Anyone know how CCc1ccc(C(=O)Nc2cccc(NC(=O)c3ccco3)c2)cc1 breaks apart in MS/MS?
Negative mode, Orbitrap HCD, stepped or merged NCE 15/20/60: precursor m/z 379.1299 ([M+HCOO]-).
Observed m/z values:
Intermediate [5 to 30%]: m/z 44.998, 67.018 [C4H3O-], 159.019
Dominant [over 30%]: m/z 265.097 [C16H13N2O2-], 333.124 [C20H17N2O3-]
